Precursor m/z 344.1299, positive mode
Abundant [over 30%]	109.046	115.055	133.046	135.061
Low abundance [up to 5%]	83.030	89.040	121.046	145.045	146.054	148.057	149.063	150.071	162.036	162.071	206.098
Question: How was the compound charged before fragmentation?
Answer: [M+H]+
Question: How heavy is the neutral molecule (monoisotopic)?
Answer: 343.1220
Question: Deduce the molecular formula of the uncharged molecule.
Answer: C19H18FNO4
Question: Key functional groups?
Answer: amide; benzene ring; aryl fluoride
Question: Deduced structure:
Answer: O=C(NCCOc1ccc2c(c1)OCO2)C1(c2ccc(F)cc2)CC1
Question: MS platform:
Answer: Bruker timsTOF Pro 2
Question: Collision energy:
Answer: 60 eV
Question: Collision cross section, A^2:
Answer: 184.6
